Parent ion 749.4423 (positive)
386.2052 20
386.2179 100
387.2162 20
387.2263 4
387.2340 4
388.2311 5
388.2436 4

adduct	[2M+Na]+
formula	C18H29N5O3
precursor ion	C36H58N10NaO6+
instrument	Bruker timsTOF Pro 2
collision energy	60 eV
ccs	258.2
